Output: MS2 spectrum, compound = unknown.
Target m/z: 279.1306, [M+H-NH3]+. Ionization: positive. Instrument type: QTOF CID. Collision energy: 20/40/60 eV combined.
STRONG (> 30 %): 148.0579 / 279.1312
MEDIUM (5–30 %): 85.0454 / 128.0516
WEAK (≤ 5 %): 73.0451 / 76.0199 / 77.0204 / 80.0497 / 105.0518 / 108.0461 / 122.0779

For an [M+H-NH3]+ ion, the uncharged species has mass 279.1306 + 16.0193 = 295.1499 Da.
Of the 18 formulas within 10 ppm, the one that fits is C15H19F2N3O (+0.9 ppm, RDBE 7).
Can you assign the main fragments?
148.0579 C6H8F2NO+, loss of C9H9N
128.0516 C6H7FNO+, loss of C9H10FN
85.0454 C5H6F+, loss of C10H11FN2O
77.0204 C3H3F2+, loss of C12H14N2O
Candidate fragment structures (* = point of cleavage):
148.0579 *C(=O)N1CCC(F)(F)CC1
Correct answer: NC1c2ccccc2CC1NC(=O)N1CCC(F)(F)CC1 with formula C15H19F2N3O
Stereoisomers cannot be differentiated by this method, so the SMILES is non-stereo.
